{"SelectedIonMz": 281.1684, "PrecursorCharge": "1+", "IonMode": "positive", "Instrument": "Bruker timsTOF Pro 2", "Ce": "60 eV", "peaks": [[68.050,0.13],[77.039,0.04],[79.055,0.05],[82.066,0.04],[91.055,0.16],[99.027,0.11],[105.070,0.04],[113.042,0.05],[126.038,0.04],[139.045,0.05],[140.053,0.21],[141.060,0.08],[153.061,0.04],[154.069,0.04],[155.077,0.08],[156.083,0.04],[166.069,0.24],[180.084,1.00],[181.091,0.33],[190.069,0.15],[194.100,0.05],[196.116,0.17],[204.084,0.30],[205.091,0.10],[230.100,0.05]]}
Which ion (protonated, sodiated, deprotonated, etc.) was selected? [M+H]+
Anyone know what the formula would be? C15H24N2OS
Candidate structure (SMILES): CC(C)(C)c1csc(CC2(O)CC3CCC(C2)N3)n1
Compound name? 3-[(4-tert-butyl-1,3-thiazol-2-yl)methyl]-8-azabicyclo[3.2.1]octan-3-ol
